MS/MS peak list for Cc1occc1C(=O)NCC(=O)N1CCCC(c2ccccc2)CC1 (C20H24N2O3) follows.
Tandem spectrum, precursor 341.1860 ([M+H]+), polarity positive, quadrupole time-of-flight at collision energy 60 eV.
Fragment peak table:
91.0547 / 134 = C7H7+
105.0706 / 43 = C8H9+
109.0287 / 999 = C6H5O2+
117.0702 / 65 = C9H9+
131.0859 / 56 = C10H11+
176.1439 / 45 = C12H18N+
